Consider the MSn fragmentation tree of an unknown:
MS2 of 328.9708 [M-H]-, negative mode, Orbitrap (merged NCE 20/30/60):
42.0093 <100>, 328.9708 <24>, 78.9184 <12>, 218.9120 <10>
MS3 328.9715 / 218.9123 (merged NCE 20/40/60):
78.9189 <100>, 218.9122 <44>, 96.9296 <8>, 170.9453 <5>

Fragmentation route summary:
C10H10BrN4O2S-, minus C4H6N4 gives C6H4BrO2S-
Assigned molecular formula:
C10H11BrN4O2S
Predicted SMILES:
CC(c1nnnn1C)S(=O)(=O)c1ccc(Br)cc1
